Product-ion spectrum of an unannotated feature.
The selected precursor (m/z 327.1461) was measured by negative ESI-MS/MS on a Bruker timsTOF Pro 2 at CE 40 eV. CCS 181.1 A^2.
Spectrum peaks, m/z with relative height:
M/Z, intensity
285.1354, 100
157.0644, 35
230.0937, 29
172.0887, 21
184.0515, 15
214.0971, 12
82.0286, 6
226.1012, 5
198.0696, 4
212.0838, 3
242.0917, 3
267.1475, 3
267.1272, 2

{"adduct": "[M-H]-", "neutral_mass": "328.1535", "precursor_ion": "C17H19N4O3-", "fragments": "285.1354 C15H17N4O2-, 230.0937 C12H12N3O2-, 214.0971 C12H12N3O-, 184.0515 C10H6N3O-, 172.0887 C10H10N3-, 82.0286 C4H4NO-", "neutral_losses": "C2H2O (ketene) to 285.1354", "formula": "C17H20N4O3", "rdbe": "10", "groups": "amide; benzene ring; morpholine; pyrazole", "smiles": "CC(=O)N1CCOC(C(=O)Nc2cn(C)nc2-c2ccccc2)C1"}
